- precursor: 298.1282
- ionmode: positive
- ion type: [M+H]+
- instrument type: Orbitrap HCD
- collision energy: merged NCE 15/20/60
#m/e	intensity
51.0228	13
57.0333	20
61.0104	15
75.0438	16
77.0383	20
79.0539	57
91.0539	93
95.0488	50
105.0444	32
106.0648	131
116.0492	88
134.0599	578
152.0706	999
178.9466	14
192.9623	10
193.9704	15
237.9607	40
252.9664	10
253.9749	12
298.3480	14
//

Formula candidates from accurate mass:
C14H19NO6 (-1.1 ppm), C10H16ClN9 (-2.7 ppm), C15H20FNO2S (+3.5 ppm); 12 CHNOPSFCl formulas within 5 ppm
Top-ranked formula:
C14H19NO6
Give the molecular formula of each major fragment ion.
152.0706 C8H10NO2+; 134.0599 C8H8NO+; 106.0648 C7H8N+
Which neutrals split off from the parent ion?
C6H10O4 (an anhydro-deoxyhexose) to 152.0706
Superclass/class:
Organic oxygen compounds > Organooxygen compounds > Carbohydrates and carbohydrate conjugates
Structure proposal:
CNc1ccccc1C(=O)OC1OC(C)C(O)C(O)C1O
